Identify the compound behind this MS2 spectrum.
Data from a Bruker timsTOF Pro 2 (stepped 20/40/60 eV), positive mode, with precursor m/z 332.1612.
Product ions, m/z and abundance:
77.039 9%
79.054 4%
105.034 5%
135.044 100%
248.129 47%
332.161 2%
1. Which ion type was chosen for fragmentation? [M+H]+
2. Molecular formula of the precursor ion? C17H22N3O4+
3. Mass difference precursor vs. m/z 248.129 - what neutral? C3H4N2O
4. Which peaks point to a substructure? 77.039 = phenyl
5. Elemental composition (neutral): C17H21N3O4
6. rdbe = 9
7. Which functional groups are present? secondary amine, benzene ring
8. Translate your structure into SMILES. Cc1noc(C(NCc2cccc3c2OCO3)C2CCOCC2)n1
